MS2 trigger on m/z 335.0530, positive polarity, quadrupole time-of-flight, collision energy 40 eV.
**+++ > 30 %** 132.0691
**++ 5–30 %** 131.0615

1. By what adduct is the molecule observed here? [M+H]+
2. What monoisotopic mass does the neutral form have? 334.0446
3. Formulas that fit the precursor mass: C15H14N2O3S2 (+3.4 ppm), C17H12F2O3S (-5.4 ppm), C11H18F3O2PS2 (+5.8 ppm), C15H8F6O2 (+8.6 ppm); 113 CHNOPSFCl formulas within 10 ppm
4. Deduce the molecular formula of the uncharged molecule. C15H14N2O3S2
5. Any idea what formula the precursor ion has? C15H15N2O3S2+
6. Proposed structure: CS(=O)(=O)c1ccc(S(=O)Cc2cn3ccccc3n2)cc1
